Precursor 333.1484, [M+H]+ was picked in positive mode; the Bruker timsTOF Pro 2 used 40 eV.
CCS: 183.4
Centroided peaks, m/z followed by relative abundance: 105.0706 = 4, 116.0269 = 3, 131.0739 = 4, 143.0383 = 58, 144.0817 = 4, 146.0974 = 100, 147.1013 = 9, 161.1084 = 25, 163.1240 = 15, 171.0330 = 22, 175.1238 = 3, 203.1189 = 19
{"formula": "C17H21ClN4O", "smiles": "Cc1nn(CC(=O)NCc2ccc3c(n2)CCCC3)c(C)c1Cl", "name": "2-(4-chloro-3,5-dimethyl-1H-pyrazol-1-yl)-N-[(5,6,7,8-tetrahydroquinolin-2-yl)methyl]acetamide"}
